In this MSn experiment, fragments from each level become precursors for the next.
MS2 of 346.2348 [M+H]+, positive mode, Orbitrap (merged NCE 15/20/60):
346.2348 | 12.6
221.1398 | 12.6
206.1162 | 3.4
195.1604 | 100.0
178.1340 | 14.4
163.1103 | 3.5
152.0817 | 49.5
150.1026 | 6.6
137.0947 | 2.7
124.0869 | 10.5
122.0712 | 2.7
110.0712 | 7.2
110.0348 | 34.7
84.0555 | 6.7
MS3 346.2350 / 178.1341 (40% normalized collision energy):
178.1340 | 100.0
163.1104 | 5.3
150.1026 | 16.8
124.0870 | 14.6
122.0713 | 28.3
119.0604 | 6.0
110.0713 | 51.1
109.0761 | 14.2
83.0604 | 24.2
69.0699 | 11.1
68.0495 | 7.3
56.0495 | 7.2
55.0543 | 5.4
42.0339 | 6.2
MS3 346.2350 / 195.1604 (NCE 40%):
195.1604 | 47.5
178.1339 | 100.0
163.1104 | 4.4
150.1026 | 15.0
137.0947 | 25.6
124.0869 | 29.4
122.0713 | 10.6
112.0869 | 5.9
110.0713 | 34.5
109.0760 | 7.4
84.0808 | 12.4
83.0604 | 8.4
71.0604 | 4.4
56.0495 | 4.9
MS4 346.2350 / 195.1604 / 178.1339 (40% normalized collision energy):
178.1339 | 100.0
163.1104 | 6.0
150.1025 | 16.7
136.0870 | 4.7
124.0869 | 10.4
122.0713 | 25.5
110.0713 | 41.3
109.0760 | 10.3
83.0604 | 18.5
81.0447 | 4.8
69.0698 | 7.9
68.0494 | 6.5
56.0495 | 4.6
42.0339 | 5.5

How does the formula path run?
C17H28N7O+, minus C7H12N4O gives C10H16N3+
C17H28N7O+, minus C7H9N3O gives C10H19N4+, minus H3N gives C10H16N3+
Provide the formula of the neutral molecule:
C17H27N7O
Annotated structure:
CCCn1nccc1NC(=O)NC1CCCN(c2cc(C)nn2C)C1
